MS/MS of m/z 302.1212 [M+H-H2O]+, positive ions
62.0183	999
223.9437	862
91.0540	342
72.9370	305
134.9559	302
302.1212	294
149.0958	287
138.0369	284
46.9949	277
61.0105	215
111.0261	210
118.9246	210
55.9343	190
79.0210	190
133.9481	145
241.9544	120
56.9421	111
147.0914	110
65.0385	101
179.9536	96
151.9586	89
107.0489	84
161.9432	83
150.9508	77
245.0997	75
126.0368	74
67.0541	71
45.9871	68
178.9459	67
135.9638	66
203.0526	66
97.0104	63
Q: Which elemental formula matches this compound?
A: C17H21NO3S
Q: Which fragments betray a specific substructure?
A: 91.0540 = benzyl/tropylium
Q: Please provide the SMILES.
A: CC(C)c1ccc(OCC(=O)NCC(O)c2cccs2)cc1
Q: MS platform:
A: Orbitrap ID-X, MSn scans merged into one pseudo-MS2
Q: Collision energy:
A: stepped or merged NCE 15/20/30/40/60
